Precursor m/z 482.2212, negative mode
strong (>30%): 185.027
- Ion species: [M+Cl]-
- Mass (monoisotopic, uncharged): 447.2522
- Suggest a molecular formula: C27H33N3O3
- Inferred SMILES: CC1CCN(C(=O)C2CCN(C(=O)Nc3cccc(-c4ccc5c(c4)CCO5)c3)CC2)CC1
- Instrument: Orbitrap ID-X
- Which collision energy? NCE 15/20/60 merged
